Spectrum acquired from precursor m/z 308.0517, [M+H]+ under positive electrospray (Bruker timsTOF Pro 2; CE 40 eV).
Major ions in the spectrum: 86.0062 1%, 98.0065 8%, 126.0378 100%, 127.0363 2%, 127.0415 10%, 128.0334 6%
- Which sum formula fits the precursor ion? C13H14N3O2S2+
- Annotated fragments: 126.0378 C6H8NS+
- Neutral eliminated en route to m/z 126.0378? C7H6N2O2S
- Composition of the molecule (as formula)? C13H13N3O2S2
- Which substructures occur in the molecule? nitrile, sulfonamide, benzene ring, thiazole
- What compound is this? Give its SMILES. c1(C#N)ccccc1S(=O)(=O)NC(C)(C)c1nccs1
